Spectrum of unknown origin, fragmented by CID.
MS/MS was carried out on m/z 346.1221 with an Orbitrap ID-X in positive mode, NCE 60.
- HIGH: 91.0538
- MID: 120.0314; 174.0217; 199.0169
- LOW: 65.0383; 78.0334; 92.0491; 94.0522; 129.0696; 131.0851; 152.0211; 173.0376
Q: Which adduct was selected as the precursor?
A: [M+H]+
Q: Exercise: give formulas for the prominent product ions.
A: 199.0169 C7H7N2O3S+; 120.0314 C6H4N2O+; 91.0538 C7H7+
Q: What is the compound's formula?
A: C17H19N3O3S
Q: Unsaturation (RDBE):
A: 10
Q: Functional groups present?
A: urea; benzene ring; pyridine
Q: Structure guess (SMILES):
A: CC1(c2ccccc2)CN(C(=O)Nc2ccc(S(C)(=O)=O)cn2)C1
